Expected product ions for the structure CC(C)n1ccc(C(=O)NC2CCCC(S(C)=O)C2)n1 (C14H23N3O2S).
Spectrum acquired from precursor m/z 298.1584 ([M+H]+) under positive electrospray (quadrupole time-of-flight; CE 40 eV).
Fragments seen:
[81.070, 8][C6H9+] [95.024, 39][C4H3N2O+] [137.072, 100][C7H9N2O+] [154.098, 4][C7H12N3O+] [234.161, 4][C13H20N3O+]
CCS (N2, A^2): 169.6
